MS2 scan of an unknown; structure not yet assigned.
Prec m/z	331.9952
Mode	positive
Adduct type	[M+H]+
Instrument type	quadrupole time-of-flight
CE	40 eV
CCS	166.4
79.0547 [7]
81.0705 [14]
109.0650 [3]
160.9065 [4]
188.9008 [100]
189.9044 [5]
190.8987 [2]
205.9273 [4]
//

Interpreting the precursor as [M+H]+ gives M = 331.9952 - 1.0073, i.e. 330.9879 Da.
Elemental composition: C12H14BrNO3S, +0.4 ppm, RDBE 6.
Product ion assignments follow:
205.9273 C5H5BrNOS+, loss of C7H10O2
188.9008 C5H2BrOS+, loss of C7H13NO2
160.9065 C4H2BrS+, loss of C8H13NO3
109.0650 C7H9O+, loss of C5H6BrNO2S
81.0705 C6H9+, loss of C6H6BrNO3S
79.0547 C6H7+, loss of C6H8BrNO3S
Structure: O=C(NCC(CC1CC1)C(=O)O)c1cc(Br)cs1 (C12H14BrNO3S).
